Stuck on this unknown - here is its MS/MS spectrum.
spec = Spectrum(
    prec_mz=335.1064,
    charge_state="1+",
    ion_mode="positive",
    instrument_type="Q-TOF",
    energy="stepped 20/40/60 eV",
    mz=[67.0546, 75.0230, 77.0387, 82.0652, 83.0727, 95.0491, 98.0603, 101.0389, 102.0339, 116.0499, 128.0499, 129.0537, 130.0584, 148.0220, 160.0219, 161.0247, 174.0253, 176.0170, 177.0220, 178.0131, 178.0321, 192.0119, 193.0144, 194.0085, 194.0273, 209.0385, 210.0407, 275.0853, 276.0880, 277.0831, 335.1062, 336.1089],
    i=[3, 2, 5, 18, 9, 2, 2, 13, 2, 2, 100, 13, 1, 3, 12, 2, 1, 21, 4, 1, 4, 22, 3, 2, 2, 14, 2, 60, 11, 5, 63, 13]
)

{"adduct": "[M+H]+", "formula": "C16H18N2O4S", "smiles": "COC(=O)C1(NS(=O)(=O)c2cccc3cccnc23)CCCC1"}
